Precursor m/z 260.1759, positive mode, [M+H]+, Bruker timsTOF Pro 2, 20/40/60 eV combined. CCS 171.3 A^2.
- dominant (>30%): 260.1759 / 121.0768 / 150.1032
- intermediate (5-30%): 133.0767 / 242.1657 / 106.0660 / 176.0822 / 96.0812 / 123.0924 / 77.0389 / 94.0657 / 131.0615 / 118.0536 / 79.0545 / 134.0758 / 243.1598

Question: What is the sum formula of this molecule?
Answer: C15H21N3O
Question: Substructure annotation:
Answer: amide; pyrimidine
Question: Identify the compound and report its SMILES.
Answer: CC1CN(C(=O)CCCC2CC2)Cc2cncnc21
